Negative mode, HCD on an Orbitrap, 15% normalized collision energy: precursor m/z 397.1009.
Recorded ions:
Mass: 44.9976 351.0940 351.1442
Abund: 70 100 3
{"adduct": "[M+HCOO]-", "neutral_mass": "352.1028", "candidate_formulas": "C15H20N4O2S2 (-0.2 ppm), C13H25N2O3PS2 (-4.9 ppm), C11H21Cl2F3N4O (-5.0 ppm); 58 CHNOPSFCl formulas within 5 ppm", "formula": "C15H20N4O2S2", "precursor_ion": "C16H21N4O4S2-", "fragments": "351.0940 C15H19N4O2S2-, 44.9976 CHO2-", "groups": "ester, thioether, thiophene, pyrimidine", "smiles": "CCCCN1CNc2c(C(=O)OCC)sc3nc(SC)nc1c23"}
